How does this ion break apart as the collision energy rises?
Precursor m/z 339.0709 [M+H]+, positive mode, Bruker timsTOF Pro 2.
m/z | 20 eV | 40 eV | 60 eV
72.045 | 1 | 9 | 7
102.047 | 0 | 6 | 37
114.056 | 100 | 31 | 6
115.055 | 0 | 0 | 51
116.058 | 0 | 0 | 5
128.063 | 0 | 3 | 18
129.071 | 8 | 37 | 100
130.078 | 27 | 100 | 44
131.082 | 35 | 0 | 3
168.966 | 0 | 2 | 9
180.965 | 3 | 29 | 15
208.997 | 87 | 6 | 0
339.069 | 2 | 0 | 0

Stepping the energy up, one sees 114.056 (C5H8NO2+) lose its lead to 129.071 (C10H9+).
{"fragments": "208.997 C10H10Br+, 180.965 C8H6Br+, 131.082 C5H11N2O2+, 130.078 C10H10+, 129.071 C10H9+, 128.063 C10H8+, 114.056 C5H8NO2+", "formula": "C15H19BrN2O2", "smiles": "CC(=O)NCCC(=O)NC1(c2cccc(Br)c2)CCC1", "name": "N-[1-(3-bromophenyl)cyclobutyl]-3-acetamidopropanamide"}
